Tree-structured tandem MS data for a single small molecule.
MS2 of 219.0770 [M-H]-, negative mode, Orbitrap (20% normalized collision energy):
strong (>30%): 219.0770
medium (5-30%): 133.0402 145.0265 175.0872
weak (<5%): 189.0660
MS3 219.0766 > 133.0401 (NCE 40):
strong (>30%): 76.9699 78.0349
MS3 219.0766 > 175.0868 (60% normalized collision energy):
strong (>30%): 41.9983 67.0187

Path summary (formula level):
C11H11N2O3- -(C4H6O2)-> C7H5N2O-
C11H11N2O3- -(CO2)-> C10H11N2O-
What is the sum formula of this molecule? C11H12N2O3
Suggested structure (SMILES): O=C(O)C1CC(=O)N(Cc2ccccn2)C1
